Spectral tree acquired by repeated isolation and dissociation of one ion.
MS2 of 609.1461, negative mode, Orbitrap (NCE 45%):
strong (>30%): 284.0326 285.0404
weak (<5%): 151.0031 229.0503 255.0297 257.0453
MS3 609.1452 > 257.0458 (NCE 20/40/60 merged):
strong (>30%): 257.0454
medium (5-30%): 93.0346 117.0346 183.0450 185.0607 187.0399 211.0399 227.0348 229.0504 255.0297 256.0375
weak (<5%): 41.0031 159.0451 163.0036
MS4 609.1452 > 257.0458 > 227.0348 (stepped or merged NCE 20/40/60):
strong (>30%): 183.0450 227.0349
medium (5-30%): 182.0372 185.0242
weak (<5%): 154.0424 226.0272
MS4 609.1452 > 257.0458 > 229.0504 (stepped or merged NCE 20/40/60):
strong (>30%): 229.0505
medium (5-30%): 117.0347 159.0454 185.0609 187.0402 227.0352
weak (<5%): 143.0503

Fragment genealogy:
C27H29O16- -(C13H20O11)-> C14H9O5- -(CH2O)-> C13H7O4-
C27H29O16- -(C13H20O11)-> C14H9O5- -(CO)-> C13H9O4-
Question: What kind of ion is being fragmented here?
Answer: [M-H]-
Question: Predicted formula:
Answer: C27H30O16
Question: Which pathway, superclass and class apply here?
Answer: Shikimates and Phenylpropanoids > Flavonoids
Question: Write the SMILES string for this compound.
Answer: O=c1c(OC2OC(COC3OC(CO)C(O)C(O)C3O)C(O)C(O)C2O)c(-c2ccc(O)cc2)oc2cc(O)cc(O)c12
Question: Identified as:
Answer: Kaempferol 3-O-gentiobioside
